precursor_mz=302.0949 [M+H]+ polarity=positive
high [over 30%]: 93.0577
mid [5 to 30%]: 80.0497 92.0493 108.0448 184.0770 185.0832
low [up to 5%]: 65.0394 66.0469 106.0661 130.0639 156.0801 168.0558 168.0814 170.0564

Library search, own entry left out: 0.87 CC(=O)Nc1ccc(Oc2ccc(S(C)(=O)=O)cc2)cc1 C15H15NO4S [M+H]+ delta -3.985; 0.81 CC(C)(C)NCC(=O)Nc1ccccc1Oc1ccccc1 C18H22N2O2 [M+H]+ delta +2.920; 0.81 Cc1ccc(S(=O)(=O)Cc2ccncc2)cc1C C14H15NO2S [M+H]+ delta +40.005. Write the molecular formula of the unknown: C17H16ClNO2. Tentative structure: O=C(Nc1ccccc1Oc1ccccc1Cl)C1CCC1. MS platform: Bruker timsTOF Pro 2. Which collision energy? 60 eV. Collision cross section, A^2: 168.1.
